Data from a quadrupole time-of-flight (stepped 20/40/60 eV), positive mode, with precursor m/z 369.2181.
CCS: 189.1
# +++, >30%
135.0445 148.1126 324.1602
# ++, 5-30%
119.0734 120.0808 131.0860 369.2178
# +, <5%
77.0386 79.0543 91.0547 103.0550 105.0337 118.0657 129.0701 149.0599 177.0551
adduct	[M+H]+
diagnostic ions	135.0445 = methylenedioxybenzyl or methoxybenzoyl; 91.0547 = benzyl/tropylium; 77.0386 = phenyl
formula	C22H28N2O3
rdbe	10
groups	amide; tertiary amine; benzene ring
smiles	CCc1ccc(C(CNC(=O)CCc2ccc3c(c2)OCO3)N(C)C)cc1
